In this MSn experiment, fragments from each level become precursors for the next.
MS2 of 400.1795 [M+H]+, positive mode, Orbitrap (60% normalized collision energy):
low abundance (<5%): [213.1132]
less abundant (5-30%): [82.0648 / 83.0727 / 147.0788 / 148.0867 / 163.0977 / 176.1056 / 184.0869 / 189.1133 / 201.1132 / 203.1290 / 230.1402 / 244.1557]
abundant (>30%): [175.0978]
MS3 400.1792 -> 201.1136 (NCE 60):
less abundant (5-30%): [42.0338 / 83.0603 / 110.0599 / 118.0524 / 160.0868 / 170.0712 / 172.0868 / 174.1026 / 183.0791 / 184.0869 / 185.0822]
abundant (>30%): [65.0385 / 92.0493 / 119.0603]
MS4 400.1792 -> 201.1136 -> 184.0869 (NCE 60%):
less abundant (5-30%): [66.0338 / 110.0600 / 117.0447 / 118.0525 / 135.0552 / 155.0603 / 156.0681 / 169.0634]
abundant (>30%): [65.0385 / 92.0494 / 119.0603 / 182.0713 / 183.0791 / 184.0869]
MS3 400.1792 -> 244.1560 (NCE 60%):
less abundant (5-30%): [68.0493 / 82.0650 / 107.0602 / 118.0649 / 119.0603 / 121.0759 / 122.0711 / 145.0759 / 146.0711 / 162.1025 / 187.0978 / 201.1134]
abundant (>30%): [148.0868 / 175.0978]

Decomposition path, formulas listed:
C20H26N5O2S+ -(C9H13NO2S)-> C11H13N4+ -(H3N)-> C11H10N3+
C20H26N5O2S+ -(C7H8O2S)-> C13H18N5+
Formula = C20H25N5O2S
Smiles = Cc1cc(N2CCC(N(C)S(=O)(=O)Cc3ccccc3)C2)n2nc(C)cc2n1
Name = N-(1-{2,5-dimethylpyrazolo[1,5-a]pyrimidin-7-yl}pyrrolidin-3-yl)-N-methyl-1-phenylmethanesulfonamide
